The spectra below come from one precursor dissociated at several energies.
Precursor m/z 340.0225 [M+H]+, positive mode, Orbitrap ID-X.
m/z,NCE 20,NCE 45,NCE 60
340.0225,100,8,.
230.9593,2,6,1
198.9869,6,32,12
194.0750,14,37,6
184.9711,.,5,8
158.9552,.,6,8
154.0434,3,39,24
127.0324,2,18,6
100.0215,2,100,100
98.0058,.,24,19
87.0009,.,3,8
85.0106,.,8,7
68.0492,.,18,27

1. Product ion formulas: 198.9869 C7H8BrN2+, 194.0750 C9H12N3S+, 154.0434 C6H8N3S+, 127.0324 C5H7N2S+, 68.0492 C4H6N+
2. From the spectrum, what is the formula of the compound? C12H14BrN5S
3. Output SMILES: Brc1cnn(CC2CN(c3nc(C4CC4)ns3)C2)c1
4. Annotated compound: 5-{3-[(4-bromo-1H-pyrazol-1-yl)methyl]azetidin-1-yl}-3-cyclopropyl-1,2,4-thiadiazole
